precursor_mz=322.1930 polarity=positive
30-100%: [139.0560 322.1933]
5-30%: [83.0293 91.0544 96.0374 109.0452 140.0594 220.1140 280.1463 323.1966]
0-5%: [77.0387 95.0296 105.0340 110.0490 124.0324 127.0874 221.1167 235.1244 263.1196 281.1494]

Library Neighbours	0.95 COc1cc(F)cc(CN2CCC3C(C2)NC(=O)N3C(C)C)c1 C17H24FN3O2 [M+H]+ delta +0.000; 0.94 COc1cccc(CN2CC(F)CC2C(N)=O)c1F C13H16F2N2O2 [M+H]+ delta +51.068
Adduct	[M+H]+
Formula	C17H24FN3O2
Fragments	280.1463 C14H19FN3O2+; 139.0560 C8H8FO+; 109.0452 C7H6F+; 96.0374 C6H5F+; 83.0293 C5H4F+
Smiles	COc1cccc(CN2CCC3C(C2)NC(=O)N3C(C)C)c1F
Name	(3aR,7aS)-5-[(2-fluoro-3-methoxyphenyl)methyl]-1-(propan-2-yl)-octahydro-1H-imidazo[4,5-c]pyridin-2-one
Instrument	Bruker timsTOF Pro 2
Collision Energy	stepped 20/40/60 eV
Ccs	173.2
